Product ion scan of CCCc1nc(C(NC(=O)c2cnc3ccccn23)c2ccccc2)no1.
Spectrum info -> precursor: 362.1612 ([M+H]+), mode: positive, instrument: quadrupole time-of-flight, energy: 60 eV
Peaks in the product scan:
# Less abundant, 5-30%
77.039	131.061	144.056	250.098
# Abundant, >30%
78.034	118.053	119.061	132.045	145.040	207.092	208.099
CCS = 197.0
